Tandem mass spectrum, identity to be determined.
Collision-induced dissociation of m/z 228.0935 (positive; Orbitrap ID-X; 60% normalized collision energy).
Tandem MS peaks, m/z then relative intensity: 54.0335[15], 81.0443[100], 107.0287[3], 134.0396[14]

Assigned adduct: [M+H]+. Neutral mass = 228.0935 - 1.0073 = 227.0862 Da.
There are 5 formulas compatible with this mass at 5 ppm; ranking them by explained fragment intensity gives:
C13H10FN3 +1.5 ppm, 100%
C10H11F2N3O -3.5 ppm, 100%
C6H18N3O2PS +2.2 ppm, 22%
C5H14FN5O2S +4.4 ppm, 22%
C7H18ClN3OS +1.4 ppm, 0%
Fragment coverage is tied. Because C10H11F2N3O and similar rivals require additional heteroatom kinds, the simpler C13H10FN3 is chosen (+1.5 ppm; RDBE 10).
Observed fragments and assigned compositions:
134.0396 C8H5FN+, loss of C5H6N2
107.0287 C7H4F+, loss of C6H7N3
81.0443 C4H5N2+, loss of C9H6FN
Fragment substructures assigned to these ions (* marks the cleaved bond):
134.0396 *C(*)c1ccc(C#N)cc1F
81.0443 *Cc1cncn1*
Compound: osilodrostat. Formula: C13H10FN3. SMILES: N#Cc1ccc(C2CCc3cncn32)c(F)c1.
So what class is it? Benzonitriles
